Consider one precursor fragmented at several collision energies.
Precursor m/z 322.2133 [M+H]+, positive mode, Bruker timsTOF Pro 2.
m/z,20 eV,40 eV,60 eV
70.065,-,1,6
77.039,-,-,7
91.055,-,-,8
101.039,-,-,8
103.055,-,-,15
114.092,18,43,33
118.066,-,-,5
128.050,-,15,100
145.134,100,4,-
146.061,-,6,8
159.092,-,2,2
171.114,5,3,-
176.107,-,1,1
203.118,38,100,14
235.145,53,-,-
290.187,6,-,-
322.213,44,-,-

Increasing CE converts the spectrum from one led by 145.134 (C7H17N2O+) to one led by 128.050 (C9H6N+).
Top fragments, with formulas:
235.145 C13H19N2O2+; 203.118 C12H15N2O+; 145.134 C7H17N2O+; 128.050 C9H6N+; 114.092 C6H12NO+; 103.055 C8H7+
Top-ranked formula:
C17H27N3O3
Identify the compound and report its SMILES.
COC(CNC(=O)N(C)CCN1CCOCC1)c1ccccc1
